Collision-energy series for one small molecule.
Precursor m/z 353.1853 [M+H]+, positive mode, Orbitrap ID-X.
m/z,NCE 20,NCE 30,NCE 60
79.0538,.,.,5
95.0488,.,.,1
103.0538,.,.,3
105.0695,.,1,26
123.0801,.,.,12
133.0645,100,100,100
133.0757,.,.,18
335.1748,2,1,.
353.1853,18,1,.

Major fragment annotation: 133.0645 C9H9O+, 105.0695 C8H9+
Top-ranked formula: C21H24N2O3
Please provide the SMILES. COc1ccc(N2CC(CNC(=O)c3ccc(C)c(C)c3)CC2=O)cc1
